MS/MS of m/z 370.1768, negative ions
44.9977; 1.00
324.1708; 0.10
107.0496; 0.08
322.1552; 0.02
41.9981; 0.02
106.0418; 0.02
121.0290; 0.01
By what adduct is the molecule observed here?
[M+HCOO]-
Formulas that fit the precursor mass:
C11H27N5O4S (+0.7 ppm), C19H23N3O2 (-1.3 ppm), C12H20FN9O (+3.4 ppm), C12H23N9S (-3.4 ppm), C16H24FN3O3 (-4.8 ppm); 14 CHNOPSFCl formulas within 5 ppm
What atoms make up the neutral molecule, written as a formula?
C19H23N3O2
Unsaturation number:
10
Structure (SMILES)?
C1CC2C(CCCN2C(=O)c2cc(O)ccc2C)c2ncn(C)c21
Instrument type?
Orbitrap ID-X
Which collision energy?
60% (normalized)
